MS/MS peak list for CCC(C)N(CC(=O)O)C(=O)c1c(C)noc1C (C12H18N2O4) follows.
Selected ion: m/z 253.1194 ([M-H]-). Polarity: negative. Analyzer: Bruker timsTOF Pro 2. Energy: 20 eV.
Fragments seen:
strong (>30%): 209.129 [C11H17N2O2-] 253.119 [C12H17N2O4-]
medium (5-30%): 152.059 [C7H8N2O2-] 191.119 [C11H15N2O-] 137.047 [C7H7NO2-] 153.066 [C7H9N2O2-] 194.106 [C10H14N2O2-] 140.108 96.045 [C5H6NO-] 168.103 152.108 122.025 [C6H4NO2-]
weak (<5%): 94.029 [C5H4NO-] 124.113 123.032 [C6H5NO2-] 163.088 [C9H11N2O-]
Ion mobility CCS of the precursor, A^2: 158.0
